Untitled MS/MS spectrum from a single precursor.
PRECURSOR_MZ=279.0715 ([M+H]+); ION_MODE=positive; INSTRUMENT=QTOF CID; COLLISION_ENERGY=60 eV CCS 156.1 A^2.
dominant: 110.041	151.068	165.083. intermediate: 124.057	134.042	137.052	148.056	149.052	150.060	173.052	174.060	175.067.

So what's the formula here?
C12H11FN4OS
Groups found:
amide, aniline nitrogen, benzene ring, aryl fluoride
Identify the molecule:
6-fluoro-4-methyl-1-(1,2,3-thiadiazole-4-carbonyl)-1,2,3,4-tetrahydroquinoxaline
Structure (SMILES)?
CN1CCN(C(=O)c2csnn2)c2ccc(F)cc21
